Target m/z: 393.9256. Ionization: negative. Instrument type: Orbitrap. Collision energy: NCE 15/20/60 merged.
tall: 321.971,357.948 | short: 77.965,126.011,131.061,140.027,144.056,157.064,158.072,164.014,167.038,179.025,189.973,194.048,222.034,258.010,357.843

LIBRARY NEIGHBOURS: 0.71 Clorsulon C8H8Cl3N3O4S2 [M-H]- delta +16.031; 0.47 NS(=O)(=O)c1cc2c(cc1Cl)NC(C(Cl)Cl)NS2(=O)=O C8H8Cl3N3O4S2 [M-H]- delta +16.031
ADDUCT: [M+Cl]-
CANDIDATE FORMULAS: C12H7Cl2F4NOS (+0.1 ppm), C8H2F4N3O7P (-1.3 ppm), C15H3ClFN3O3S (-1.6 ppm), C9H11Cl2N3O4S2 (-1.7 ppm), C9H2ClF4N3O6 (-1.7 ppm); 47 CHNOPSFCl formulas within 5 ppm
FORMULA: C9H11Cl2N3O4S2
FRAGMENTS: 357.948 C9H10Cl2N3O4S2-, 321.971 C9H9ClN3O4S2-
CLASS: Thiadiazines / Benzothiadiazines
SMILES: CN1C(CCl)Nc2cc(Cl)c(S(N)(=O)=O)cc2S1(=O)=O
NAME: methyclothiazide
